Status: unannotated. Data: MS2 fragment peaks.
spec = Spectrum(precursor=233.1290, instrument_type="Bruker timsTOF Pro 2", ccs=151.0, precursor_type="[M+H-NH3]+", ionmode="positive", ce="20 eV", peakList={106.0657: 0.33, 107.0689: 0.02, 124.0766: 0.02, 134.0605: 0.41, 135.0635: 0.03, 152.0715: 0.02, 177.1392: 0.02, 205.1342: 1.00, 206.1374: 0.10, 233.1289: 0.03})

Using [M+H-NH3]+, the arithmetic 233.1290 + 16.0193 gives 249.1483 Da for M.
Formula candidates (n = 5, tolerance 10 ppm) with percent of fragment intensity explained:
C13H19N3O2 +2.2 ppm, 93%
C10H20FN3O3 -2.4 ppm, 53%
C11H24NO3P -4.4 ppm, 0%
C8H20ClN7 +5.6 ppm, 21%
Best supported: C13H19N3O2, mass error +2.2 ppm, RDBE 6.
Can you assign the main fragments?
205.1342 C12H17N2O+, loss of carbon monoxide (CO)
134.0605 C8H8NO+, loss of C5H9NO
106.0657 C7H8N+, loss of C6H9NO2
For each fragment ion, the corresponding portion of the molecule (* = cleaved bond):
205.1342 *C(C)(C)N(C)C(=O)c1ncc(C)cc1C
134.0605 *C(=O)c1ncc(C)cc1C
106.0657 *c1ncc(C)cc1C
All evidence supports C13H19N3O2 with the connectivity c1(C(=O)N(C)C(C)(C)C(N)=O)ncc(C)cc1C.
